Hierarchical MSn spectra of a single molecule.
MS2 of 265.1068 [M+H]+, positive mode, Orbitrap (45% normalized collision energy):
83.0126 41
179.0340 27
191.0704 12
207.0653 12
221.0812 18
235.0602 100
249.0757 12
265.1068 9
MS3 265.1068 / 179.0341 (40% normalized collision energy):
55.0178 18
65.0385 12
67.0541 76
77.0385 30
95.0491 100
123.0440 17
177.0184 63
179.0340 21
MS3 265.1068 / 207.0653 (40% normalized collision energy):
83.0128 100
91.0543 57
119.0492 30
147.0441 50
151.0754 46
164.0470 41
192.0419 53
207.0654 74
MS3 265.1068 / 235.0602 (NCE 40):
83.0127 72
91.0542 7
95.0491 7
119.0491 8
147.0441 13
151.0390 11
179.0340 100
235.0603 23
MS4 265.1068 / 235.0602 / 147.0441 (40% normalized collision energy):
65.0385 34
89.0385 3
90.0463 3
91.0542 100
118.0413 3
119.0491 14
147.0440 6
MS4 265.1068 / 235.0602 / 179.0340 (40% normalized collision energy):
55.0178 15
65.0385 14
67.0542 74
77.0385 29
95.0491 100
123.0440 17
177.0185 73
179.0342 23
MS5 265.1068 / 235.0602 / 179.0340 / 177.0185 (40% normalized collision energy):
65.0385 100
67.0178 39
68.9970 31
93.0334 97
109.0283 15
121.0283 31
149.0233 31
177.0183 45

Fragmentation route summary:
C14H17O5+, minus C3H6O gives C11H11O4+
C14H17O5+, minus C2H6 gives C12H11O5+, minus C3H4O gives C9H7O4+, minus H2 gives C9H5O4+
Formula: C14H16O5. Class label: Coumarins and derivatives. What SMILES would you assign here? COc1cc(C)c2c(OC)c(C)c(=O)oc2c1OC. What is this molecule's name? 4,7,8-trimethoxy-3,5-dimethylchromen-2-one.
